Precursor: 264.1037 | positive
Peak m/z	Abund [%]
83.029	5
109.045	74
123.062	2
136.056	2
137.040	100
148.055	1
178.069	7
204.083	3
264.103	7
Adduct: [M+H-CH3OH]+
Formula: C15H18FNO4
Smiles: COCC1(C(=O)O)CCCN1C(=O)c1cc(F)ccc1C
Instrument: Bruker timsTOF Pro 2
Collision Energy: 40 eV
Ccs: 153.1
